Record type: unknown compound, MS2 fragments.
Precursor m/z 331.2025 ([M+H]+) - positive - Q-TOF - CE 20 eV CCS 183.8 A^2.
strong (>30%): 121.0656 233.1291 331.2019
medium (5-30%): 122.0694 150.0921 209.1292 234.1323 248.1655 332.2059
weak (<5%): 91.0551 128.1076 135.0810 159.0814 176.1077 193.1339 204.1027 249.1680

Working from [M+H]+: M = 331.2025 - 1.0073 = 330.1952 Da.
At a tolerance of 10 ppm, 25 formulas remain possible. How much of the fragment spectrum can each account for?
C12H26N8OS +0.6 ppm, 85%
C17H31O4P -2.3 ppm, 66%
C19H26N2O3 +2.7 ppm, 88%
C14H27ClN6O +5.3 ppm, 83%
C12H23FN8O2 +7.3 ppm, 83%
Looks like C19H26N2O3 is the answer: fragments fit, +2.7 ppm, RDBE 8.
Breaking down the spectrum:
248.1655 C15H22NO2+, loss of C4H5NO
233.1291 C13H17N2O2+, loss of C6H10O
209.1292 C11H17N2O2+, loss of C8H10O
204.1027 C12H14NO2+, loss of C7H13NO
193.1339 C11H17N2O+, loss of C8H10O2
150.0921 C9H12NO+, loss of C10H15NO2
121.0656 C8H9O+, loss of C11H18N2O2
Candidate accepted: C#CCNC(=O)CN(Cc1cccc(OC)c1)C1CCC(O)CC1, C19H26N2O3.
Without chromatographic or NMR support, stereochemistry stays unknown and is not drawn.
